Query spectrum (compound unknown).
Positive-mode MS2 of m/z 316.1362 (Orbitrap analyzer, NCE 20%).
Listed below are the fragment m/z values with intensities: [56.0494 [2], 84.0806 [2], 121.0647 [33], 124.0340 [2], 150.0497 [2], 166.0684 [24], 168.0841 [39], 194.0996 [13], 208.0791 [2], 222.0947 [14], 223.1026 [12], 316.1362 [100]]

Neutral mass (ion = [M+H]+): 316.1362 - 1.0073 = 315.1289 Da.
Of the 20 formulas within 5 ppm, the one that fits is C18H21NO2S (-1.2 ppm, RDBE 9).
Fragment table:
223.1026 C12H17NOS+, loss of C6H5O
222.0947 C12H16NOS+, loss of C6H6O
194.0996 C11H16NS+, loss of C7H6O2
168.0841 C9H14NS+, loss of C9H8O2
166.0684 C9H12NS+, loss of C9H10O2
121.0647 C8H9O+, loss of C10H13NOS
Likely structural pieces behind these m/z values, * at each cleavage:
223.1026 *C(C)C(=O)N1CCC(c2ccsc2)CC1
222.0947 *C(C)C(=O)N1CCC(c2ccsc2)CC1
168.0841 *N1CCC(c2ccsc2)CC1
166.0684 *N1CCC(c2ccsc2)CC1
Confirmed: CC(Oc1ccccc1)C(=O)N1CCC(c2ccsc2)CC1 (C18H21NO2S).
